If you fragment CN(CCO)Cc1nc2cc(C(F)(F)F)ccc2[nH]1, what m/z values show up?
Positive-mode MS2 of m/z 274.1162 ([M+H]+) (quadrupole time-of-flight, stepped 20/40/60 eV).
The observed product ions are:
	88.077	1.00 = C4H10NO+
	167.043	0.06
	187.049	0.46 = C8H6F3N2+
	199.049	0.05 = C9H6F3N2+
	274.117	0.27 = C12H15F3N3O+
